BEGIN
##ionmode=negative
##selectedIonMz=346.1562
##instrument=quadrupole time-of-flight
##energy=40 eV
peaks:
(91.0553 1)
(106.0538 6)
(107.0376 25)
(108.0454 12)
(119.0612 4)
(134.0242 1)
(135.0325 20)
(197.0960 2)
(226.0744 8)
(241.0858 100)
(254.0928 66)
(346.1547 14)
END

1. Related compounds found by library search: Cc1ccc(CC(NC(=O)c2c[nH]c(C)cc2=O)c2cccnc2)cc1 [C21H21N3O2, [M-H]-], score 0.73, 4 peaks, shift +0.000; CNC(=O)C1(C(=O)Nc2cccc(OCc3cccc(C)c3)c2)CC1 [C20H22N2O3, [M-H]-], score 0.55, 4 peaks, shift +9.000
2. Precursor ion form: [M-H]-
3. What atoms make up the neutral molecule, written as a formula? C21H21N3O2
4. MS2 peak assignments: 254.0928 C14H12N3O2-, 241.0858 C13H11N3O2-, 226.0744 C13H10N2O2-, 135.0325 C7H5NO2-, 119.0612 C7H7N2-, 108.0454 C6H6NO-, 107.0376 C6H5NO-, 106.0538 C6H6N2-
5. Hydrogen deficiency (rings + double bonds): 13
6. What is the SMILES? Cc1ccc(C(=O)Nc2ccc(NCCc3ccccc3)cc2)c(=O)[nH]1
